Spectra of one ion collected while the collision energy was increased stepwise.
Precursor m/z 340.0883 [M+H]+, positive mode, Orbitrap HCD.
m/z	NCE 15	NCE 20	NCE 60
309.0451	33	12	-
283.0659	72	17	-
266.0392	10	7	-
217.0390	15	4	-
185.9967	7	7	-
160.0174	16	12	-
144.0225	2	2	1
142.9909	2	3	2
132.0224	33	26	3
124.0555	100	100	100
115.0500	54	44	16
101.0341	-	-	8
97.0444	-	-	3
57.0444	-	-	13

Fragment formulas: 309.0451 C12H10FN4O3S+; 283.0659 C11H12FN4O2S+; 266.0392 C11H9FN3O2S+; 217.0390 C6H9N4O3S+; 160.0174 C4H6N3O2S+; 132.0224 C3H6N3OS+; 124.0555 C7H7FN+; 115.0500 C4H7N2O2+
What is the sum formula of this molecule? C13H14FN5O3S
Assigned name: N-[({5-[(4-fluoroanilino)methyl]-1,3,4-oxadiazol-2-yl}sulfanyl)acetyl]-N'-methylurea
Translate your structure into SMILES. CNC(=O)NC(=O)CSc1nnc(CNc2ccc(F)cc2)o1
